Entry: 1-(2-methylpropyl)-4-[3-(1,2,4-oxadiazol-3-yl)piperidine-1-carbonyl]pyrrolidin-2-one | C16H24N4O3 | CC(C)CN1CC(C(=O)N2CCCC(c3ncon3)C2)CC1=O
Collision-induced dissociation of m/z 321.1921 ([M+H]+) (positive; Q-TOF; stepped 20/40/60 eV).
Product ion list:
# high (above 30% of base peak)
86.0973,236.1041,321.1925
# mid (5-30%)
126.1032,154.0983,208.1089,278.1870
# low (below 5%)
84.0453,180.0775
CCS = 175.2
